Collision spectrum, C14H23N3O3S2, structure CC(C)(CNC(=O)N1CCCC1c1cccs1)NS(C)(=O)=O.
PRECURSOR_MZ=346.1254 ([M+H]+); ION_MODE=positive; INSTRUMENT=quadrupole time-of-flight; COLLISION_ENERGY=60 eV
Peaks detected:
* 70.065 <621>
* 72.080 <69>
* 77.039 <92>
* 91.054 <153>
* 93.070 <93>
* 97.011 <1000>
* 103.055 <413>
* 104.062 <167>
* 109.011 <62>
* 122.019 <68>
* 135.027 <192>
* 137.043 <484>
Ion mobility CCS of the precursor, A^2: 170.2
